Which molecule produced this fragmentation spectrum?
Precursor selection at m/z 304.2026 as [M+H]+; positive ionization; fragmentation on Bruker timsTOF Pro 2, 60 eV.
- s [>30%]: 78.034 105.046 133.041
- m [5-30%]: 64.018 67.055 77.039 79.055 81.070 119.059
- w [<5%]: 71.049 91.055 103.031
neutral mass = 303.1947
precursor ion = C17H26N3O2+
fragments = 133.041 C7H5N2O+, 105.046 C6H5N2+, 78.034 C5H4N+
formula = C17H25N3O2
rdbe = 7
groups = amide; methoxy; nitrile
smiles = CCC1(CC)C(OC)CC1N(C)C(=O)c1cc(C#N)cn1C
